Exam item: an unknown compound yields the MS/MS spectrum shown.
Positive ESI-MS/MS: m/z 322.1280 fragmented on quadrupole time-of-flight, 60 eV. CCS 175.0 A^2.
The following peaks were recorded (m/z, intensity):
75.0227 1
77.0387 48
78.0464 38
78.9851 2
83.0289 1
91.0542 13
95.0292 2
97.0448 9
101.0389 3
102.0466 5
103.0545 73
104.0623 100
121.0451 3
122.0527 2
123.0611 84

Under [M+H]+, neutral M equals 322.1280 - 1.0073 = 321.1207 Da.
Elemental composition C17H20FNO2S (+2.6 ppm, RDBE 8), picked from 45 formulas within 10 ppm.
Identify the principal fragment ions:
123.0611 C8H8F+, loss of C9H13NO2S
104.0623 C8H8+, loss of C9H13FNO2S
103.0545 C8H7+, loss of C9H14FNO2S
97.0448 C6H6F+, loss of C11H15NO2S
91.0542 C7H7+, loss of C10H14FNO2S; benzyl/tropylium
78.0464 C6H6+, loss of C11H15FNO2S
77.0387 C6H5+, loss of C11H16FNO2S; phenyl
Each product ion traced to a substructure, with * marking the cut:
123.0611 *Cc1ccc(C)c(F)c1
97.0448 *c1ccc(*)c(F)c1
78.0464 *c1ccccc1
77.0387 *c1ccccc1
Result: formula C17H20FNO2S, SMILES Cc1ccc(CNC(CS(C)(=O)=O)c2ccccc2)cc1F
